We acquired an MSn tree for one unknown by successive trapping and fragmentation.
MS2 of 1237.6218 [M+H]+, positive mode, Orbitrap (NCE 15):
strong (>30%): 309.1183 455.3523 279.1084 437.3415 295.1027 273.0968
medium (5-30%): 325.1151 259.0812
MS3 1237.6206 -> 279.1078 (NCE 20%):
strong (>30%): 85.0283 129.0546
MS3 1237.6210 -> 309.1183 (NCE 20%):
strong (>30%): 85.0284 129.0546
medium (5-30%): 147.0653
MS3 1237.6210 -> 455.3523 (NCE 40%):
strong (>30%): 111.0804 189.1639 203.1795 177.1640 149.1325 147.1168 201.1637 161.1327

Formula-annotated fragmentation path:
C59H97O27+ -(C48H78O19)-> C11H19O8+
C59H97O27+ -(C47H76O18)-> C12H21O9+
Formula	C59H96O27
Class	Prenol lipids / Terpene glycosides
Np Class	Terpenoids / Triterpenoids / Oleanane triterpenoids
Name	leiyemudanoside B
Smiles	CC1OC(OC2C(CO)OC(OCC3OC(OC(=O)C45CCC(C)(C)CC4C4=CCC6C7(C)CCC(OC8OCC(O)C(OC9OC(CO)C(O)C(O)C9O)C8O)C(C)(CO)C7CCC6(C)C4(C)CC5)C(O)C(O)C3O)C(O)C2O)C(O)C(O)C1O
Reported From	Akebia trifoliata, Akebia quinata
